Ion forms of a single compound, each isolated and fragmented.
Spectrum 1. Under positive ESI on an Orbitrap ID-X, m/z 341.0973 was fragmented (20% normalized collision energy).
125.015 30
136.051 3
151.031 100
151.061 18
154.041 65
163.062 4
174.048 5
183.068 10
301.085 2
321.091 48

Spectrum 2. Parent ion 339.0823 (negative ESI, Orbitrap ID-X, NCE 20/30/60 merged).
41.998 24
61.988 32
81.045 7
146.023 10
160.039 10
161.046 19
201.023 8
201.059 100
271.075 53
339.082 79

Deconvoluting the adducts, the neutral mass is 340.0900 from 341.0973 as [M+H]+; 340.0896 from 339.0823 as [M-H]-.
Question: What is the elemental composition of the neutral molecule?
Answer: C15H15ClF2N4O
Question: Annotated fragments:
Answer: from the [M+H]+ precursor, 321.091 C15H15ClFN4O+; 154.041 C6H5FN3O+; 151.061 C6H7N4O+; 151.031 C9H8Cl+; 125.015 C7H6Cl+
Question: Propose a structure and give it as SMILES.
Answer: Cn1ncc(NC(=O)N2CC(c3ccc(Cl)cc3)C2)c1C(F)F
